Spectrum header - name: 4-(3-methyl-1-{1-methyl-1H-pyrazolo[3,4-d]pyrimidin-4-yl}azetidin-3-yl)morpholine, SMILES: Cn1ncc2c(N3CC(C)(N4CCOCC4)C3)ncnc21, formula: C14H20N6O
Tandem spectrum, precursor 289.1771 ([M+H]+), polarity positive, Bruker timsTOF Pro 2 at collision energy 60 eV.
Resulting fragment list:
78.0345   0.04,
79.0297   0.03,
100.0768   0.08,
106.0405   0.06,
108.0564   0.03,
114.0921   0.06,
120.0563   0.02,
133.0520   1.00,
135.0675   0.05,
148.0770   0.04,
149.0832   0.03,
159.0674   0.04,
162.0783   0.27,
174.0784   0.07,
186.0789   0.18,
188.0939   0.08
